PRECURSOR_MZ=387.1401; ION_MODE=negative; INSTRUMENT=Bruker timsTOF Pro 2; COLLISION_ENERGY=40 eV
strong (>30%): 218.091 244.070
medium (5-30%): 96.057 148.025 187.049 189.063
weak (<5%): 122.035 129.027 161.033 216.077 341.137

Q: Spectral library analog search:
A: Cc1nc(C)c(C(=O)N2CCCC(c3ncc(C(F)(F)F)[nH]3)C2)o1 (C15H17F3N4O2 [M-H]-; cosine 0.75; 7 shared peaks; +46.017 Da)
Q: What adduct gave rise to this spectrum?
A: [M+HCOO]-
Q: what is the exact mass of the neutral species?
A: 342.1416
Q: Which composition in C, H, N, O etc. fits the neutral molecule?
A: C14H17F3N6O
Q: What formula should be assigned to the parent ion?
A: C15H18F3N6O3-
Q: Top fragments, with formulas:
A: 244.070 C10H9F3N3O-; 218.091 C9H11F3N3-; 189.063 C8H8F3N2-; 187.049 C8H6F3N2-; 96.057 C4H6N3-
Q: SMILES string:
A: Cn1cc(NC(=O)NCC2CCc3nc(C(F)(F)F)cn3C2)cn1
